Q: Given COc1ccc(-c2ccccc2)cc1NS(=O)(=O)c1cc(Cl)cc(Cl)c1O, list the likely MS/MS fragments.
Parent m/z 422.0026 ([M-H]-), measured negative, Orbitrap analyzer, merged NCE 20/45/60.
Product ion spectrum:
high | 422.0014 [C19H14Cl2NO4S-], 175.9435
mid | 159.9487
low | 160.9565 [C6H3Cl2O-], 223.9104 [C6H2Cl2O3S-], 343.0160, 131.9538
